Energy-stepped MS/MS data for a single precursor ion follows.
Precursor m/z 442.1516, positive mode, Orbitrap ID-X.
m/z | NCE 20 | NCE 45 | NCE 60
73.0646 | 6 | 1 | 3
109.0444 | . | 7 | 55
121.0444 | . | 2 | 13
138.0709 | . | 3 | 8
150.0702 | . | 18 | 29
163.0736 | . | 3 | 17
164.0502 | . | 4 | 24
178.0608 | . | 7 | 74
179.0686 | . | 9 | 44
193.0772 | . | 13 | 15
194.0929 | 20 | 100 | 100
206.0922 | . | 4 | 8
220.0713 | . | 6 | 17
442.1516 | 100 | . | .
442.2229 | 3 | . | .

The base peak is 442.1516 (C21H21FN5O5+) when the collision energy is low and 194.0929 (C9H12N3O2+) when it is high.
- Precursor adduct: [M+H]+
- What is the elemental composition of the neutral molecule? C21H20FN5O5
- Please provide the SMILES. COc1cc2nc(NC(=O)CN3C(=O)NC(C)(c4ccc(F)cc4)C3=O)[nH]c2cc1OC
